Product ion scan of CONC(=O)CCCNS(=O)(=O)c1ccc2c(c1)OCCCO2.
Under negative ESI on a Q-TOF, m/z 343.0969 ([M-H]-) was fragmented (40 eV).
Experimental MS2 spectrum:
peakList = {77.9656: 3, 79.9818: 10, 95.0141: 6, 120.0460: 2, 123.0098: 2, 134.0602: 3, 149.0612: 25, 164.0733: 5, 184.0079: 2, 198.0223: 6, 200.0013: 5, 213.0228: 41, 228.0341: 100}
CCS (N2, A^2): 172.0
